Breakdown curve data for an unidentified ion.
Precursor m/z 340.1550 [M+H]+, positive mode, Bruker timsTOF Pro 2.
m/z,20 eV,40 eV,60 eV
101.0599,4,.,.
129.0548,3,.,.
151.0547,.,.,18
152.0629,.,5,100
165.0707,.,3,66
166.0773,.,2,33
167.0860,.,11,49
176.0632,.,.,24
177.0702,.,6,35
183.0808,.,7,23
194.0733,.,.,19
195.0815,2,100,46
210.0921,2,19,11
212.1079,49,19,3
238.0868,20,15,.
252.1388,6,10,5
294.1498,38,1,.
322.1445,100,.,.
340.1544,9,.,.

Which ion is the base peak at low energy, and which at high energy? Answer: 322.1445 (C20H20NO3+) and 152.0629 (C12H8+), respectively.
FORMULA	C20H21NO4
SMILES	CC(C)(CC(=O)Nc1cccc(-c2ccc3c(c2)CCO3)c1)C(=O)O
NAME	3-{[3-(2,3-dihydro-1-benzofuran-5-yl)phenyl]carbamoyl}-2,2-dimethylpropanoic acid
